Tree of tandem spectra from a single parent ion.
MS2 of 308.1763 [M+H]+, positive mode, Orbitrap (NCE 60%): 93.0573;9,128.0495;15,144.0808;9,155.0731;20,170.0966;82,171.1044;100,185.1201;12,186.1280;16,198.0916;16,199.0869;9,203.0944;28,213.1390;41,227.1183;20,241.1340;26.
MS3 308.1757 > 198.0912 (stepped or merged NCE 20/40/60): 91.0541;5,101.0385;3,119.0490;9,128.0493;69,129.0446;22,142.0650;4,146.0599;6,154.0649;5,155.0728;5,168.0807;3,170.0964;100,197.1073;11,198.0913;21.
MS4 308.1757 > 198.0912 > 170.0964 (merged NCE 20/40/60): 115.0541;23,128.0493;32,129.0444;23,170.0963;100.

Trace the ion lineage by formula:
C19H22N3O+ -(C6H10N2)-> C13H12NO+ -(CO)-> C12H12N+
FORMULA: C19H21N3O
SMILES: n1(CCNC(=O)c2cc(C(C)C)nc3ccccc23)cccc1
